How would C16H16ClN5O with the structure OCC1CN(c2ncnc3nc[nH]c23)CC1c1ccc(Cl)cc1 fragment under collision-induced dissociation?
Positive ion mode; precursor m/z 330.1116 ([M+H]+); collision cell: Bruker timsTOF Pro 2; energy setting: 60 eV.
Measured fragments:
> 30 %: 119.0358 [C5H3N4+]; 148.0623 [C6H6N5+]
5–30 %: 92.0248; 94.0405; 108.0437; 115.0547 [C9H7+]; 116.0625 [C9H8+]; 121.0512 [C5H5N4+]; 125.0158 [C7H6Cl+]; 128.0624 [C10H8+]; 129.0701 [C10H9+]; 130.0778 [C10H10+]; 135.0567; 141.0705 [C11H9+]; 142.0778 [C11H10+]; 160.0632
